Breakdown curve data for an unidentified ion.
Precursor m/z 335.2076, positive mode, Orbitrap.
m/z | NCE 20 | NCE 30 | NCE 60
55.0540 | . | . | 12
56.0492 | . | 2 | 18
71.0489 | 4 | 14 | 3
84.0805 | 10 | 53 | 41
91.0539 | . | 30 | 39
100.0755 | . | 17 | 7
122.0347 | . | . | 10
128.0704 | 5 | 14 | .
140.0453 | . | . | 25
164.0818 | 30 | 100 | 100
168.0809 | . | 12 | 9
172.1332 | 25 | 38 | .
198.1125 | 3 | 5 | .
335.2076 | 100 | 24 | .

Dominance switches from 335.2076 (C17H27N4O3+) to 164.0818 (C8H10N3O+) across the collision energy range.
Q: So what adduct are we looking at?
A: [M+H]+
Q: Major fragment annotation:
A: 172.1332 C9H18NO2+; 164.0818 C8H10N3O+; 128.0704 C6H10NO2+; 122.0347 C5H4N3O+; 100.0755 C5H10NO+; 91.0539 C7H7+; 84.0805 C5H10N+; 71.0489 C4H7O+
Q: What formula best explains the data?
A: C17H26N4O3
Q: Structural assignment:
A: O=C(Nc1cc2n(n1)CCCC2)N1CCC(OC2CCOC2)CC1
